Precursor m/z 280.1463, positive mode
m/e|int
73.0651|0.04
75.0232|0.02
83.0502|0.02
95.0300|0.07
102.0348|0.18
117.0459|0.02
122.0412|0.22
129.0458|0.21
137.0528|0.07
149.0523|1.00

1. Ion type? [M+H]+
2. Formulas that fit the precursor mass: C14H18FN3O2 (+2.6 ppm), C14H21N3OS (-5.4 ppm), C7H15F2N9O (+8.1 ppm), C11H22FN3O2S (-9.5 ppm); 14 CHNOPSFCl formulas within 10 ppm
3. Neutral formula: C14H18FN3O2
4. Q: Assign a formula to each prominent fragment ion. 149.0523 C8H6FN2+, 137.0528 C7H6FN2+, 73.0651 C4H9O+
5. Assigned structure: c1(F)cccc2[nH]c(CNC(=O)CC(C)(C)OC)nc12
6. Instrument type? Bruker timsTOF Pro 2
7. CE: 60 eV
8. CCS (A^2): 164.6
